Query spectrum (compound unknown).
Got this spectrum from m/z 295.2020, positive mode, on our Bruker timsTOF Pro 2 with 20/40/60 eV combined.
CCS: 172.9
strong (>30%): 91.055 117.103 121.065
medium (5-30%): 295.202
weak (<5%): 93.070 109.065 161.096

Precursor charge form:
[M+H]+
Assigned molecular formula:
C16H26N2O3
Annotated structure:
COc1ccccc1CC(C)(CO)NCC(=O)NC(C)C
